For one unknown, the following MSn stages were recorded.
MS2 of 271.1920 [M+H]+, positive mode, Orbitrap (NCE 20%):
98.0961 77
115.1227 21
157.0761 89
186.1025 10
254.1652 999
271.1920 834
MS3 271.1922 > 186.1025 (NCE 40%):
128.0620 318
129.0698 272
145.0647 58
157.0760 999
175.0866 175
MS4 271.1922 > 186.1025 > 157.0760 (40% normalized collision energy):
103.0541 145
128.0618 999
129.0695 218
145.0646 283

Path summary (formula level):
C16H23N4+ -(C5H11N)-> C11H12N3+ -(CH3N)-> C10H9N2+
Elemental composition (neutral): C16H22N4. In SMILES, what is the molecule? CC1CC(N)CCN1Cc1cc(-c2ccccc2)n[nH]1.
